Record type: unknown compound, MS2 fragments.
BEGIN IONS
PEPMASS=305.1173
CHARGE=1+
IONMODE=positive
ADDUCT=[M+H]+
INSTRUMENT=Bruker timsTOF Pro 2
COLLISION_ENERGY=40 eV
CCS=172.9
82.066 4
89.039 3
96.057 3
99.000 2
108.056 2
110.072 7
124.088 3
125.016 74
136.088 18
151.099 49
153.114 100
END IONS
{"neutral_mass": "304.1091", "diagnostic_ions": "125.016 = chlorobenzyl", "formula": "C15H17ClN4O", "rdbe": "9", "smiles": "c1cc(Cl)ccc1CC(=O)N1CCC(c2nnc[nH]2)CC1", "name": "2-(4-chlorophenyl)-1-[4-(4H-1,2,4-triazol-3-yl)piperidin-1-yl]ethan-1-one"}
